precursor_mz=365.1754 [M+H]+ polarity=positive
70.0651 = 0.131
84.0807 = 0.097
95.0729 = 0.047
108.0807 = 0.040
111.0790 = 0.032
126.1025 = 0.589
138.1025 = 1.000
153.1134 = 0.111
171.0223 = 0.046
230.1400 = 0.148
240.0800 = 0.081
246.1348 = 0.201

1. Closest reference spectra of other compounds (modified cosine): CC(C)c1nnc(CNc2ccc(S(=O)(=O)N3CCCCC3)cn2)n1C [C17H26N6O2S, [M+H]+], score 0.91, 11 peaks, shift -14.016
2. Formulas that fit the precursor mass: C16H24N6O2S (-0.1 ppm), C10H23F3N6O5 (-0.2 ppm), C16H21F5N4 (-1.4 ppm), C11H19F3N10O (-3.9 ppm); 34 CHNOPSFCl formulas within 5 ppm
3. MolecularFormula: C16H24N6O2S
4. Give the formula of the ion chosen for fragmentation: C16H25N6O2S+
5. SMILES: CC(C)c1nnc(CNc2ccc(S(=O)(=O)N3CCCC3)cn2)n1C
6. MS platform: Orbitrap ID-X
7. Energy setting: NCE 45
